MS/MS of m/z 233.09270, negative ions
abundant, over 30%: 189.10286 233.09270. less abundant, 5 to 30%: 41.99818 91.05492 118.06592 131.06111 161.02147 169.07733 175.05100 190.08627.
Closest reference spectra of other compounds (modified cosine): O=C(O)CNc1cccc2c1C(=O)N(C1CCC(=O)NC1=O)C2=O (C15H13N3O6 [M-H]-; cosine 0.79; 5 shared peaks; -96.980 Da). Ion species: [M-H]-. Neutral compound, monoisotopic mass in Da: 234.1004. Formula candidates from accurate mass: C10H16F2N2S (-1.1 ppm), C7H15ClN6O (+1.7 ppm), C12H14N2O3 (-2.0 ppm), C7H14F4N2O2 (+3.6 ppm); 5 CHNOPSFCl formulas within 5 ppm. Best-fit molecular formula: C12H14N2O3. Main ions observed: 189.10286 C11H13N2O-, 175.05100 C9H7N2O2-, 131.06111 C8H7N2-. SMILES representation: O=C(O)CN1CCC(c2ccccc2)NC1=O. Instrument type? Orbitrap ID-X. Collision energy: 20% (normalized).
